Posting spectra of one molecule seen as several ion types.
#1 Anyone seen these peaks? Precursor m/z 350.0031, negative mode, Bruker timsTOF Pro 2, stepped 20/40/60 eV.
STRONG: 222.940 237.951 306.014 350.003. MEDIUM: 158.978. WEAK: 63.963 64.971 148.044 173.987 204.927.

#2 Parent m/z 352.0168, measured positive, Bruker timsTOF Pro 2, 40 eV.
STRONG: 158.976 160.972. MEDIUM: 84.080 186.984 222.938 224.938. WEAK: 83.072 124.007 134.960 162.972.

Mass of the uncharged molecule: 351.0104 from 350.0031 as [M-H]-, 351.0095 from 352.0168 as [M+H]+.
Assigned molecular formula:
C13H15Cl2NO4S
Determine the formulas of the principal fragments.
from the [M+H]+ precursor, 222.938 C7H5Cl2O2S+, 158.976 C7H5Cl2+, 84.080 C5H10N+, 83.072 C5H9N+
Output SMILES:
Cc1cc(Cl)c(Cl)cc1S(=O)(=O)N1CCC(C(=O)O)CC1
Putative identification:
1-(4,5-dichloro-2-methylbenzenesulfonyl)piperidine-4-carboxylic acid
